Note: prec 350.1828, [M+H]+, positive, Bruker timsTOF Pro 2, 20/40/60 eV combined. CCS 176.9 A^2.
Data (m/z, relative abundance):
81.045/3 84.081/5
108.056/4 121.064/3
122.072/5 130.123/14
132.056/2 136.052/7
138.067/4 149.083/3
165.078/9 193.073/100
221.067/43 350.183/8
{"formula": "C16H23N5O4", "name": "1-[2-(3-ethoxypiperidin-1-yl)-2-oxoethyl]-3,7-dimethyl-2,3,6,7-tetrahydro-1H-purine-2,6-dione", "smiles": "CCOC1CCCN(C(=O)Cn2c(=O)c3c(ncn3C)n(C)c2=O)C1"}
